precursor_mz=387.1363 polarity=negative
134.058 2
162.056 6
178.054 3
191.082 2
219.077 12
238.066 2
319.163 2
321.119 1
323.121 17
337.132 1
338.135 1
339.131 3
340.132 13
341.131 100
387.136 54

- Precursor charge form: [M+HCOO]-
- Which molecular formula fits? C19H19FN2O3
- Structure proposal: CNC(=O)c1cccc(C(=O)N2CC(O)CC2c2ccc(F)cc2)c1
- MS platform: Bruker timsTOF Pro 2
- Which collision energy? 20 eV
- CCS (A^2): 187.7
